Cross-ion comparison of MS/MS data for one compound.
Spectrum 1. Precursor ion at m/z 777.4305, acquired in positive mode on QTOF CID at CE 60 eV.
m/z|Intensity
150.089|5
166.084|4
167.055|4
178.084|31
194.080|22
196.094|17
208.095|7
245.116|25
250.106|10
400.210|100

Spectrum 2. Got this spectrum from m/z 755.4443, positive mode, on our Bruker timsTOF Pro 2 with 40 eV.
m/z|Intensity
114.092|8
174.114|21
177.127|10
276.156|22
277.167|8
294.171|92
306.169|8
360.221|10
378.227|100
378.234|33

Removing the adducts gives 377.2206 from 777.4305 as [2M+Na]+, 377.2185 from 755.4443 as [2M+H]+.
Question: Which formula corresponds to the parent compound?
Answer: C21H31NO5
Question: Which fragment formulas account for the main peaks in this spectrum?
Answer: from the [2M+Na]+ precursor, 400.210 C21H31NNaO5+, 250.106 C11H17NNaO4+, 196.094 C8H15NNaO3+, 194.080 C8H13NNaO3+, 178.084 C8H13NNaO2+
Question: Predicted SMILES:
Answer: Cc1ccc(C(C)C)c(OC(C)C(=O)N(CCC(=O)O)C2CCOCC2)c1
Question: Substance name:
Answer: 3-{2-[5-methyl-2-(propan-2-yl)phenoxy]-N-(oxan-4-yl)propanamido}propanoic acid
